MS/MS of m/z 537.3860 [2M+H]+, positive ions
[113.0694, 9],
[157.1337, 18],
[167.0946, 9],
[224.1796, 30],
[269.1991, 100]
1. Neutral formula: C13H24N4O2
2. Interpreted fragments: 269.1991 C13H25N4O2+, 167.0946 C7H11N4O+, 157.1337 C8H17N2O+, 113.0694 C5H9N2O+
3. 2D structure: CC(C)CC(C)(NCc1nnc(C(C)C)o1)C(N)=O
4. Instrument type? Bruker timsTOF Pro 2
5. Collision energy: stepped 20/40/60 eV
